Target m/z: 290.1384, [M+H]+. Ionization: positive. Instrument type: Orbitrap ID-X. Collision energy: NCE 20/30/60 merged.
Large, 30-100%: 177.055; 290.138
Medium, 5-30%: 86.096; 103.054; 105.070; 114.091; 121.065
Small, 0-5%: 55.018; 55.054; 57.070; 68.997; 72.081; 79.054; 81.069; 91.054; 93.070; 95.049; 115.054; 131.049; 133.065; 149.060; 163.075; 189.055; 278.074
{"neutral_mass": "289.1314", "precursor_ion": "C16H20NO4+", "fragments": "177.055 C10H9O3+, 114.091 C6H12NO+, 103.054 C8H7+, 86.096 C5H12N+, 57.070 C4H9+", "diagnostic_ions": "57.070 = butyl cation", "formula": "C16H19NO4", "rdbe": "8", "class": "Phenylpropanoids and polyketides > Coumarins and derivatives", "groups": "amide, benzene ring", "smiles": "C(C)(C)CNC(=O)COc1ccc2c(C)cc(=O)oc2c1", "name": "N-isobutyl-2-((4-methyl-2-oxo-2H-chromen-7-yl)oxy)acetamide"}
